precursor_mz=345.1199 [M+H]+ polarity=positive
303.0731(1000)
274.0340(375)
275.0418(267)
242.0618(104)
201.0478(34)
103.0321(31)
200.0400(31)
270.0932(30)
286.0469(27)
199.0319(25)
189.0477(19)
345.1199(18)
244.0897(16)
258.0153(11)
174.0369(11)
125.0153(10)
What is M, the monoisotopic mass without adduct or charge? 344.1129
Give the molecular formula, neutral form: C17H20N4S2
Assign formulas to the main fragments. 303.0731 C14H15N4S2+, 275.0418 C12H11N4S2+, 274.0340 C12H10N4S2+, 242.0618 C12H10N4S+
So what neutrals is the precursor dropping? C3H6 (propene) to 303.0731
2D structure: CCn1c(SC(C)C)nnc1-c1cc(-c2ccccc2)sc1N
Instrument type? Orbitrap ID-X
CE: NCE 45%
